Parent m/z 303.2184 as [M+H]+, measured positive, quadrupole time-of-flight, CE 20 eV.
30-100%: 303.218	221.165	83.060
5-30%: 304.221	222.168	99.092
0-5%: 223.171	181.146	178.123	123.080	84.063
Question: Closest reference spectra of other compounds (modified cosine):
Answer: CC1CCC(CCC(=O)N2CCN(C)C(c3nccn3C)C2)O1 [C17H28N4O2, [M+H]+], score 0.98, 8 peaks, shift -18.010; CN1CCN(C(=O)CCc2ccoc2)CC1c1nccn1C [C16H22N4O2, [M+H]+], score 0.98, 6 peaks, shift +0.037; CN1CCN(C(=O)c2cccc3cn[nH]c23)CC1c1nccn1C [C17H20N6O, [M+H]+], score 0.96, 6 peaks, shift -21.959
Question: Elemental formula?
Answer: C17H26N4O
Question: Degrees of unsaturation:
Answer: 7
Question: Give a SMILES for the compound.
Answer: CN1CCN(C(=O)CC2=CCCCC2)CC1c1nccn1C
Question: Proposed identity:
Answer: 2-(cyclohex-1-en-1-yl)-1-[4-methyl-3-(1-methyl-1H-imidazol-2-yl)piperazin-1-yl]ethan-1-one
